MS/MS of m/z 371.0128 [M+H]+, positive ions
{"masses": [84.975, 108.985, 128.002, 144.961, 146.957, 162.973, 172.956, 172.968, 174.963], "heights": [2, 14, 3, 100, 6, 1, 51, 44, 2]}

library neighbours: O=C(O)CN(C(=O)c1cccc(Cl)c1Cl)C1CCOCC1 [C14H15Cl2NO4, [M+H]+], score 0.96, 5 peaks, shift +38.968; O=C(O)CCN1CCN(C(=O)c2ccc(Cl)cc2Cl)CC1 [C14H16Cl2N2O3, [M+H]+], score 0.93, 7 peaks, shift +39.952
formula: C14H12Cl2N4O2S
rdbe: 10
groups: amide, benzene ring, piperazine, aryl chloride
smiles: O=C(c1cc(Cl)cc(Cl)c1)N1CCN(C(=O)c2cnns2)CC1
instrument: Bruker timsTOF Pro 2
collision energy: 60 eV
ccs: 188.2
